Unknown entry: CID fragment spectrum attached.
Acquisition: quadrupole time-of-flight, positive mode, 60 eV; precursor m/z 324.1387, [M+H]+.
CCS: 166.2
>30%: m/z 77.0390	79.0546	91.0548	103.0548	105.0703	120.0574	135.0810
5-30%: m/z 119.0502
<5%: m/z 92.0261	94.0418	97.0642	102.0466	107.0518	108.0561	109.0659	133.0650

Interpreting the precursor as [M+H]+ gives M = 324.1387 - 1.0073, i.e. 323.1314 Da.
Accurate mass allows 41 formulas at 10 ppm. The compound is C15H21N3O3S (+3.3 ppm, 7 rings plus double bonds).
Formulas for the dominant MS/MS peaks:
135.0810 C9H11O+, loss of C6H11N3O2S
119.0502 C8H7O+, loss of C7H15N3O2S
105.0703 C8H9+, loss of C7H13N3O3S
103.0548 C8H7+, loss of C7H15N3O3S
91.0548 C7H7+, loss of C8H15N3O3S; benzyl/tropylium
79.0546 C6H7+, loss of C9H15N3O3S
77.0390 C6H5+, loss of C9H17N3O3S; phenyl
With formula C15H21N3O3S, the structure that explains the spectrum is COc1ccc(CCS(=O)(=O)c2nnc(C)n2C(C)C)cc1.
